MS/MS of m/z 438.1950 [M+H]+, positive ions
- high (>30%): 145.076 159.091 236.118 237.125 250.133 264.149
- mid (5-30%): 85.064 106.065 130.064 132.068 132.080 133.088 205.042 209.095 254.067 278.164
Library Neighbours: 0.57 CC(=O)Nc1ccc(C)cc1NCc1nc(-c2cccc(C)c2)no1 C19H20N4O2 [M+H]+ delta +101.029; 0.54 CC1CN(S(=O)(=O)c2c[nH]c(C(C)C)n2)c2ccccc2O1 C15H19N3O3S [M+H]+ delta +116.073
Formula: C23H27N5O2S
Fragments: 159.091 C10H11N2+, 145.076 C9H9N2+, 132.068 C8H8N2+, 130.064 C9H8N+, 106.065 C7H8N+
Rdbe: 13
Class: Benzenoids > Benzene and substituted derivatives > Sulfanilides
Smiles: c1ccc(NS(=O)(=O)c2cnn(CC)c2)cc1CCc1nc2ccccc2n1CCC
Name: 1-ETHYL-N-{3-[2-(1-PROPYL-1H-1,3-BENZODIAZOL-2-YL)ETHYL]PHENYL}-1H-PYRAZOLE-4-SULFONAMIDE
Instrument: Orbitrap ID-X
Collision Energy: 60% (normalized)
